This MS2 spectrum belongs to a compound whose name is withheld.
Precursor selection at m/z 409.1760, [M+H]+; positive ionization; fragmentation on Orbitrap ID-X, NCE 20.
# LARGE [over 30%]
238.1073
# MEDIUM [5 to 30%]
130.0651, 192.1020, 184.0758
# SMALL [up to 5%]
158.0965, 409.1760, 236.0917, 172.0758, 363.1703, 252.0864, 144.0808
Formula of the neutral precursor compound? C23H24N2O5. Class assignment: Organoheterocyclic compounds > Indoles and derivatives > Tryptamines and derivatives. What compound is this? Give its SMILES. COc1cc2c(cc1OC)CN(C(=O)CCc1c[nH]c3ccccc13)C(C(=O)O)C2.
